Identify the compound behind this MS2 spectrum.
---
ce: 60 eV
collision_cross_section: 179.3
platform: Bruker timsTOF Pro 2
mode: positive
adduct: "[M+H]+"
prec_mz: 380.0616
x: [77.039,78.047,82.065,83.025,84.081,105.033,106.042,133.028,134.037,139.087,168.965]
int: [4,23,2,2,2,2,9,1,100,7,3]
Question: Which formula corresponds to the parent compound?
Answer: C16H18BrN3O3
Question: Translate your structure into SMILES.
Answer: Cc1noc(C2CCCN(C(C(=O)O)c3ccccc3Br)C2)n1
